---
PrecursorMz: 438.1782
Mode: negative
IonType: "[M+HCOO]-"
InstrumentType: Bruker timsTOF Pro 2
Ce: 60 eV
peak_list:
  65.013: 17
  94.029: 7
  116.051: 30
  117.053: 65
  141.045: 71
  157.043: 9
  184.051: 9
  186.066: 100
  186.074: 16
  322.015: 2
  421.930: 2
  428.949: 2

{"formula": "C21H23N5O3", "smiles": "CC(C)(C)Oc1ccc(CNC(=O)c2cc(C(N)=O)n(-c3ccccc3)n2)cn1"}
